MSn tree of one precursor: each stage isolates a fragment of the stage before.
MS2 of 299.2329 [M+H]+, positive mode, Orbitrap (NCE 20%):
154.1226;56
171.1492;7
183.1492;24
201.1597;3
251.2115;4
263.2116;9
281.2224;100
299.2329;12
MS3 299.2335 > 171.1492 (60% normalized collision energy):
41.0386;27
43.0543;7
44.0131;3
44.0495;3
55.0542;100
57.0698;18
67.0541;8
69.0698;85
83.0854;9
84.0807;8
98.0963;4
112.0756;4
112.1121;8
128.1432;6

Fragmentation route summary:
C16H31N2O3+ -(C7H12O2)-> C9H19N2O+
Q: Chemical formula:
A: C16H30N2O3
Q: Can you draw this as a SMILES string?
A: C(CNC(=O)N1CCCC(C)(C)CC1)C1(O)CCOCC1
